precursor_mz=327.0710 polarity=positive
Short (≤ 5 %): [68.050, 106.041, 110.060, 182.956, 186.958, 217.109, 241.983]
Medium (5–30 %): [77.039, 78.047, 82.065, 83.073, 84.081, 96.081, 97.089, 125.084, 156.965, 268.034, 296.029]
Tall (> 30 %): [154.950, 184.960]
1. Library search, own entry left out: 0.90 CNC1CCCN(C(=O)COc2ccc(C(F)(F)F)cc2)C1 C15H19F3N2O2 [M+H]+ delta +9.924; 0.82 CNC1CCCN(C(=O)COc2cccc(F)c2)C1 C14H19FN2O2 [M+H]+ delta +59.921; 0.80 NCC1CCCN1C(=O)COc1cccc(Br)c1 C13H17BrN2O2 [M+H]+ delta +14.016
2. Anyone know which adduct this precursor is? [M+H]+
3. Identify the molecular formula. C14H19BrN2O2
4. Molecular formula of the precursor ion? C14H20BrN2O2+
5. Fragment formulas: 184.960 C7H6BrO+; 156.965 C6H6Br+; 154.950 C6H4Br+
6. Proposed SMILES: CNC1CCCN(C(=O)COc2cccc(Br)c2)C1
7. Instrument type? Bruker timsTOF Pro 2
8. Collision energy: 40 eV
9. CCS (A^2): 158.1
